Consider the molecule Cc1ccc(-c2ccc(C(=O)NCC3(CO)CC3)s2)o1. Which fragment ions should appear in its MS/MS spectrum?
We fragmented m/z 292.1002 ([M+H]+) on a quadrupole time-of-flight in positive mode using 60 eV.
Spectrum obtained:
> 30 %: 119.049
5–30 %: 163.021; 135.026; 131.086; 116.063; 115.054; 91.054
≤ 5 %: 134.018
